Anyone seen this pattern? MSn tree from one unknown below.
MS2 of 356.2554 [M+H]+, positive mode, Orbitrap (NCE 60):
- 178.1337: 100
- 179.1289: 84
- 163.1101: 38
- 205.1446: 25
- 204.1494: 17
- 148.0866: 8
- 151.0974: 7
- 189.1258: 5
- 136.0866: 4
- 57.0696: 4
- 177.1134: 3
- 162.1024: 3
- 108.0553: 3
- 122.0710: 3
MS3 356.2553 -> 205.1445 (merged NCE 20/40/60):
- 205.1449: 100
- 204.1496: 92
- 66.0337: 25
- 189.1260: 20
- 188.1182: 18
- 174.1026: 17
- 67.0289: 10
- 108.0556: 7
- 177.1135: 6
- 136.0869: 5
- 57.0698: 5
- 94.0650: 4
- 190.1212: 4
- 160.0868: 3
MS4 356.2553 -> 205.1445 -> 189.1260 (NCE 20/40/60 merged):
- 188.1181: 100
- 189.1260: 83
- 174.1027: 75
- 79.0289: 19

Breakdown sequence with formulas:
C19H30N7+ -(C8H13N3)-> C11H17N4+ -(H2N)-> C11H15N3+
1. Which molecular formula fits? C19H29N7
2. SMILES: N1(c2nc(C)cc(NCC)n2)CCN(c2ccc(C(C)(C)C)nn2)CC1
